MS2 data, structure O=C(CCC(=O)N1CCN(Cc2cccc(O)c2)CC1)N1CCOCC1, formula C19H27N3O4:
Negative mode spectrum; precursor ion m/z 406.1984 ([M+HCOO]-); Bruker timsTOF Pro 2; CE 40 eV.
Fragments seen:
**INTENSE** 245.1295 [C14H17N2O2-] 273.1254 [C15H17N2O3-]
**MODERATE** 229.1348 [C14H17N2O-] 360.1958 [C19H26N3O4-]
**FAINT** 191.1194 [C11H15N2O-] 201.1046 [C12H13N2O-] 291.1346 [C15H19N2O4-]
CCS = 193.7
